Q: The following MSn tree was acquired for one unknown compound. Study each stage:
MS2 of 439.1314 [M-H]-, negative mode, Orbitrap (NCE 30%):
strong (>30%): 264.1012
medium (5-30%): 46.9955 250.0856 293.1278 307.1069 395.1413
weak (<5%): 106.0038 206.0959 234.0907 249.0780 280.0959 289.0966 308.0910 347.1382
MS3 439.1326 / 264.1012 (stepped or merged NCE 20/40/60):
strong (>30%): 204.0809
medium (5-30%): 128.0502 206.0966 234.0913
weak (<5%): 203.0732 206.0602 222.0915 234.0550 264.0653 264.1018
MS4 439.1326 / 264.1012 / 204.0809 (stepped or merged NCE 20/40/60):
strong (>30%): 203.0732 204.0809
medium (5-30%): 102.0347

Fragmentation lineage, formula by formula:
C23H23N2O5S-, minus C6H9NO3S gives C17H14NO2-, minus C2H4O2 gives C15H10N-
Neutral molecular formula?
C23H24N2O5S
Can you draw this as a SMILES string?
COc1ccc(-c2cc(C(=O)NC(CCSC)C(=O)O)c3ccccc3n2)cc1OC
